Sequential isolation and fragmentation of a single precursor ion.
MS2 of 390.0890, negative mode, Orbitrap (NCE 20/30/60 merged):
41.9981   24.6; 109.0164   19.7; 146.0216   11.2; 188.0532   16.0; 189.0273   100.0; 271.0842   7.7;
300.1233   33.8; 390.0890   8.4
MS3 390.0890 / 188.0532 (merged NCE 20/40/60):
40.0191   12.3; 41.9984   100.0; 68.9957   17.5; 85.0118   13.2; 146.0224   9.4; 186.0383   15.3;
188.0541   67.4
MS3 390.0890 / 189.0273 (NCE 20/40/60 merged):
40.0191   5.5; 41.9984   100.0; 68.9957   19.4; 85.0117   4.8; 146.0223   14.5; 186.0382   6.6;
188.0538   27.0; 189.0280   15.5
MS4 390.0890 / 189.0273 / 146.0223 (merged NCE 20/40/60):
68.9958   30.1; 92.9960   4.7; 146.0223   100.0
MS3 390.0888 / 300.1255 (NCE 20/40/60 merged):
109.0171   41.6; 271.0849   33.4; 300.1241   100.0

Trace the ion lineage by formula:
C19H15F3N3OS-, minus C8H5F3N2O gives C11H10NS-
Which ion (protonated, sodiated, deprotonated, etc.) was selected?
[M-H]-
Empirical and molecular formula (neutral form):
C19H16F3N3OS
Molecular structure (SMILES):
Cc1sc(CCNC(=O)c2ccc(C(F)(F)F)nc2)nc1-c1ccccc1
